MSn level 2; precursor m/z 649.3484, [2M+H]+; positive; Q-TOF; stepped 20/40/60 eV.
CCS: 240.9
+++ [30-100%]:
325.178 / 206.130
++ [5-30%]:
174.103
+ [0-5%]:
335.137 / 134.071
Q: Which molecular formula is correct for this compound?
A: C17H20N6O
Q: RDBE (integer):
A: 11
Q: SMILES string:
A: COC1CC(CNc2ccc(C#N)nc2)N(c2cc(C)ncn2)C1
